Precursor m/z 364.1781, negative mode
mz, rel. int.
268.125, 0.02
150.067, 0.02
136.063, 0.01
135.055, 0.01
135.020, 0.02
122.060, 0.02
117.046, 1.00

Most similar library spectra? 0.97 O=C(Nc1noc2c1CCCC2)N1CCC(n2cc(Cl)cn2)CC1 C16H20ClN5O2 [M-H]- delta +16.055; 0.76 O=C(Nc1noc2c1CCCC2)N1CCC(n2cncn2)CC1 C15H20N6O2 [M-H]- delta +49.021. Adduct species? [M-H]-. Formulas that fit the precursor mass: C13H28F4N3O2P (-0.4 ppm), C20H23N5O2 (+0.6 ppm), C12H24F5N5O2 (+1.0 ppm), C17H32FNO2S2 (-1.3 ppm), C19H27NO6 (+4.2 ppm); 40 CHNOPSFCl formulas within 10 ppm. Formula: C20H23N5O2. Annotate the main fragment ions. 117.046 C7H5N2-. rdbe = 12. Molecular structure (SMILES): O=C(Nc1noc2c1CCCC2)N1CCC(n2ncc3ccccc32)CC1. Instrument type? Bruker timsTOF Pro 2. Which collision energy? 60 eV. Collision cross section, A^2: 195.3.
